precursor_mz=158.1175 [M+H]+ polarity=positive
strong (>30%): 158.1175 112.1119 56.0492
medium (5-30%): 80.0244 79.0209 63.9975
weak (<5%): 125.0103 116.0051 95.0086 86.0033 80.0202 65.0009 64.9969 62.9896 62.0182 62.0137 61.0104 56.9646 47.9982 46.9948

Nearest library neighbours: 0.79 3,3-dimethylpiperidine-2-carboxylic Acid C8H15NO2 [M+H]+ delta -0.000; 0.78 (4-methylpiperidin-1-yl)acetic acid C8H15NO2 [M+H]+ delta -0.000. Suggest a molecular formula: C8H15NO2. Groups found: carboxylic acid, secondary amine, piperidine. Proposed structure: CC1(C)CCNC(C(=O)O)C1. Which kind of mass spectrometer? Orbitrap ID-X. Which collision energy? NCE 20/30/60 merged.
